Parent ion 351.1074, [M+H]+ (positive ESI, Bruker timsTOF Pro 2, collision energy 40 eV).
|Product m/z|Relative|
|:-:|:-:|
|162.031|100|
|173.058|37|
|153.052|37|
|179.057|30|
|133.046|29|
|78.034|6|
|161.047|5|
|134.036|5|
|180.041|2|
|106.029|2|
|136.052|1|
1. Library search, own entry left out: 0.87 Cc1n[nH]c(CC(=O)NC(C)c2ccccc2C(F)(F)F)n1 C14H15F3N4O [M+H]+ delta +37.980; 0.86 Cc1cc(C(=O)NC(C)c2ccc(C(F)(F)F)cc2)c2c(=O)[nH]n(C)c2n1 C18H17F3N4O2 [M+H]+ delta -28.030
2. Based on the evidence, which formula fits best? C16H13F3N4O2
3. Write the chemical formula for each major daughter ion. 179.057 C7H7N4O2+; 173.058 C9H8F3+; 162.031 C7H4N3O2+
4. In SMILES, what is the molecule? CC(NC(=O)c1cccn2c(=O)[nH]nc12)c1cccc(C(F)(F)F)c1
